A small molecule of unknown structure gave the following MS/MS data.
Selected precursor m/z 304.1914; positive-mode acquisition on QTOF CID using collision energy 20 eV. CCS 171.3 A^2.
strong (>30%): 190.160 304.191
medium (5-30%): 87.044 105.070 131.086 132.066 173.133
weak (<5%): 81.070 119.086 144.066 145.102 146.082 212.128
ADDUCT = [M+H]+
FORMULA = C18H25NO3
SMILES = C1COCC(C(=O)N2CCCCCC2c2cccc(C)c2)O1
